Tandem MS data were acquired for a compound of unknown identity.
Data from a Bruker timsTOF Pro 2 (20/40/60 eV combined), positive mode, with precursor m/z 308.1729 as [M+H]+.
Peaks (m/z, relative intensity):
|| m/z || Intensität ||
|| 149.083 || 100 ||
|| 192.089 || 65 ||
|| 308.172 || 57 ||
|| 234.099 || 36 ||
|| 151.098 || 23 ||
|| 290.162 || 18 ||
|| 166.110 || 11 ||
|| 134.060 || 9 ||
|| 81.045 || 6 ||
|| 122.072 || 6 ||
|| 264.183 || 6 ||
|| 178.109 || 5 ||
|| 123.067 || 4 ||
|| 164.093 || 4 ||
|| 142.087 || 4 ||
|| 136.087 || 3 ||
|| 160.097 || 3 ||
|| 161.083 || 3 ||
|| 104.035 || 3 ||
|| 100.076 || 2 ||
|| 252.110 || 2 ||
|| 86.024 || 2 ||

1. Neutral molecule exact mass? 307.1644
2. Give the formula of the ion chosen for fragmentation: C14H22N5O3+
3. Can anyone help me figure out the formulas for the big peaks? 290.162 C14H20N5O2+; 264.183 C13H22N5O+; 234.099 C10H12N5O2+; 192.089 C8H10N5O+; 178.109 C8H12N5+; 166.110 C7H12N5+; 151.098 C7H11N4+; 149.083 C7H9N4+
4. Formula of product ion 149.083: C7H9N4+
5. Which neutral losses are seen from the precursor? H2O (water) to 290.162, CO2 (carbon dioxide) to 264.183
6. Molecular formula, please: C14H21N5O3
7. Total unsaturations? 7
8. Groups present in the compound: carboxylic acid, amide, pyrazole
9. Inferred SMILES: CCc1nn(C)c2[nH]nc(NC(=O)C(C(=O)O)C(C)(C)C)c12
